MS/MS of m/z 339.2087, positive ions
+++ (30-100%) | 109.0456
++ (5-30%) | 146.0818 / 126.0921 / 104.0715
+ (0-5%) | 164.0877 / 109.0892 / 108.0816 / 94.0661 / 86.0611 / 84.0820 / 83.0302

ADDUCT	[M+H]+
NEUTRAL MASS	338.2006
FORMULA	C18H27FN2O3
PRECURSOR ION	C18H28FN2O3+
FRAGMENTS	146.0818 C6H12NO3+, 126.0921 C7H12NO+, 109.0456 C7H6F+, 104.0715 C4H10NO2+, 86.0611 C4H8NO+, 84.0820 C5H10N+
GROUPS	amide; tertiary amine; benzene ring; morpholine; aryl fluoride
SMILES	CN(C)C(=O)COCC1CN(Cc2ccc(F)cc2)CC(C)(C)O1
INSTRUMENT	Bruker timsTOF Pro 2
COLLISION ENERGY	40 eV
CCS	181.1
